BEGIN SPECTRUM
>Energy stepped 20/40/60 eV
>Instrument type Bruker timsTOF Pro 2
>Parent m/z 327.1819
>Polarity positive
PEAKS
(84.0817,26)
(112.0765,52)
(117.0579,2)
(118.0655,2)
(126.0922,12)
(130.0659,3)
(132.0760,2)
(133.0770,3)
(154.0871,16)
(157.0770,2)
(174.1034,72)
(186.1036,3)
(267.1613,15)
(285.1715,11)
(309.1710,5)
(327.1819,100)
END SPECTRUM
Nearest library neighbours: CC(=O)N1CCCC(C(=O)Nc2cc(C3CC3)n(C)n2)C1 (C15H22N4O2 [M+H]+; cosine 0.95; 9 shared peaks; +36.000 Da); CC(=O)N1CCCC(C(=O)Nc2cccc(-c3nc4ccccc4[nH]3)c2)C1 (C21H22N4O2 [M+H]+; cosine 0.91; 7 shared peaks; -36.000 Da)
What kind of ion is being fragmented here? [M+H]+
Formula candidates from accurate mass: C11H22N10S (-1.0 ppm), C18H22N4O2 (+1.1 ppm), C13H25F3N4S (-1.8 ppm), C12H28Cl2N6 (-1.9 ppm), C13H23ClN8 (+3.7 ppm); 33 CHNOPSFCl formulas within 10 ppm
Which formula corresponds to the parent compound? C18H22N4O2
Loss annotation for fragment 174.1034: C8H11NO2
Diagnostic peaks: 84.0817 = tetrahydropyridinium (piperidine type)
Which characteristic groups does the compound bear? amide; benzene ring; piperidine; pyrazole
Output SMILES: CC(=O)N1CCCC(C(=O)Nc2cc(C)n(-c3ccccc3)n2)C1
Chemical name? 1-acetyl-N-(5-methyl-1-phenyl-1H-pyrazol-3-yl)piperidine-3-carboxamide
